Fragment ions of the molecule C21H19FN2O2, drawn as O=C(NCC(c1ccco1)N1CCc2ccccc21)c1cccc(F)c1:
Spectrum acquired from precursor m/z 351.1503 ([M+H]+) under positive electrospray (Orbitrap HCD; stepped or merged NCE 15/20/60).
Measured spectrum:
- intense (> 30 %): 123.0244 / 232.0769
- moderate (5–30 %): 113.0401
